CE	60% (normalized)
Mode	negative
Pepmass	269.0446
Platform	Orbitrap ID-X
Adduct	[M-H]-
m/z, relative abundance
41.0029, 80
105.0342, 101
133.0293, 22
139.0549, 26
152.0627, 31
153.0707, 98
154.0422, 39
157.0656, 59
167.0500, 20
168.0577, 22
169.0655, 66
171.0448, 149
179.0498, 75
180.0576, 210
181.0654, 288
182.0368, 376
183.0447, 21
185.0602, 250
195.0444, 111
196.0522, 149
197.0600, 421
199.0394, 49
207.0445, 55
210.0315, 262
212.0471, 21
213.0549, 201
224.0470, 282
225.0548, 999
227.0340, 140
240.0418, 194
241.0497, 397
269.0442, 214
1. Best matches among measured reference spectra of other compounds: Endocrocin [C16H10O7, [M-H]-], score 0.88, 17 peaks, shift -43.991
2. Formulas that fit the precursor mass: C8H13ClF2N4S (+0.5 ppm), C15H10O5 (-3.5 ppm), C7H12ClFN4O4 (-4.6 ppm), C9H15ClO7 (+4.6 ppm); 18 CHNOPSFCl formulas within 5 ppm
3. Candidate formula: C15H10O5
4. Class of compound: Benzenoids > Anthracenes > Anthraquinones
5. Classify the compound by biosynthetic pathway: Polyketides; Polycyclic aromatic polyketides; Anthraquinones and anthrones
6. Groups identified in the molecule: ketone; phenol; benzene ring
7. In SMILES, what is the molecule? Cc1cc(O)c2c(c1)C(=O)c1cc(O)cc(O)c1C2=O
8. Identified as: emodin
9. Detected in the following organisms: Senna alata, Cassia javanica, Senna sophera and 125 more
